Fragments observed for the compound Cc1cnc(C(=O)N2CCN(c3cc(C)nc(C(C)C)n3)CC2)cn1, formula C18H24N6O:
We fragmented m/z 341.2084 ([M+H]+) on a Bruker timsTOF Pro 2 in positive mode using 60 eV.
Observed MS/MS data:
66.034; 10%
93.045; 100%
120.057; 9%
121.040; 9%
135.093; 7%
162.103; 16%
178.135; 10%
190.098; 15%
CCS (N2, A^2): 191.8
